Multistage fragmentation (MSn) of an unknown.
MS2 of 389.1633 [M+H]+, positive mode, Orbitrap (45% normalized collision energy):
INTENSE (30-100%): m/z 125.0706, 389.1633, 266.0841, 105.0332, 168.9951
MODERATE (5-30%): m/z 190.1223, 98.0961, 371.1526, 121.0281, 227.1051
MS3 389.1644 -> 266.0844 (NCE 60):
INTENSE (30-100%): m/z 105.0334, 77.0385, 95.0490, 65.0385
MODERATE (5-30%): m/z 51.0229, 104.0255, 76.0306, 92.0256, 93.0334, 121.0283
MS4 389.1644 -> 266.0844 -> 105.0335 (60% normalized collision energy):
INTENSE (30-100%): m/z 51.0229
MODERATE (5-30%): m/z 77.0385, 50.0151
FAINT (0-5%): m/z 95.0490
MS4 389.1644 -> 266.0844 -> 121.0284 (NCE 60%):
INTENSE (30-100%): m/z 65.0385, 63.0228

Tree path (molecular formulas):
C19H25N4O3S+ -(C6H9N3)-> C13H16NO3S+ -(C6H11NO2S)-> C7H5O+
Q: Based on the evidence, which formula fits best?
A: C19H24N4O3S
Q: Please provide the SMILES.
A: O=S(=O)(c1cccc(C(=O)Nc2nc(C)cc(C)n2)c1)N1CCCCCC1
